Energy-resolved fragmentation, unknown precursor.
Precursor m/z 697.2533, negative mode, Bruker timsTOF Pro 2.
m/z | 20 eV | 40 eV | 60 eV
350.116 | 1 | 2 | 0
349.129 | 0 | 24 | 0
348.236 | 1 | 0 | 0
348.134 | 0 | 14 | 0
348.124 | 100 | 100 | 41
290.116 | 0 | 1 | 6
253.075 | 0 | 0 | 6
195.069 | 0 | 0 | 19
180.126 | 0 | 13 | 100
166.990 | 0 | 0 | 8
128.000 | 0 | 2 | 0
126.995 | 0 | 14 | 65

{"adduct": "[2M-H]-", "formula": "C16H20ClN5O2", "smiles": "C1CN(C(=O)COc2ccc(Cl)cc2)CCN1Cc1n[nH]c(C)n1"}
